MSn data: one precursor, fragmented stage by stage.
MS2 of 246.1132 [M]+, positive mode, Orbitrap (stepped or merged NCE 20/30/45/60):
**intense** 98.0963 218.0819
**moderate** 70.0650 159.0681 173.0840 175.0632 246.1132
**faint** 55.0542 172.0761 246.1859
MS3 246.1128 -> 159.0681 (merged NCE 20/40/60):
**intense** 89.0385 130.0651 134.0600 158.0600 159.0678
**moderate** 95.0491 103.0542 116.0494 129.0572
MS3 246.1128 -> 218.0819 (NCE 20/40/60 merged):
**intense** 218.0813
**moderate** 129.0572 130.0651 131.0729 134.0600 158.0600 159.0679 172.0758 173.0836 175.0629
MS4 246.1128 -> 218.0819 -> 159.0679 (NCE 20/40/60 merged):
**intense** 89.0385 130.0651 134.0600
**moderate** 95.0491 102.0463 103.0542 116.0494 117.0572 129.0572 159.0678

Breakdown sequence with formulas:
C14H16NO3+ -(C4H7O2)-> C10H9NO+
C14H16NO3+ -(C2H4)-> C12H12NO3+ -(C2H3O2)-> C10H9NO+
{"formula": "C14H16NO3+", "name": "1-(2-ethoxy-2-oxoethyl)-6-methoxyquinolinium", "smiles": "CCOC(=O)C[n+]1cccc2cc(OC)ccc21"}
